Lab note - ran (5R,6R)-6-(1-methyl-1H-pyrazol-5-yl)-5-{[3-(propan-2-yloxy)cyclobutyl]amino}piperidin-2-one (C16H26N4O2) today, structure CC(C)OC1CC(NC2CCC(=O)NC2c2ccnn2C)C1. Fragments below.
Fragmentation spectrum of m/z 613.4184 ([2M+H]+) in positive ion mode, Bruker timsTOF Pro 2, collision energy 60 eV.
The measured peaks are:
mid, 5-30%: [188.0798	95.0613 [C5H7N2+]]
high, >30%: [190.1003]
Collision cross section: 265.3
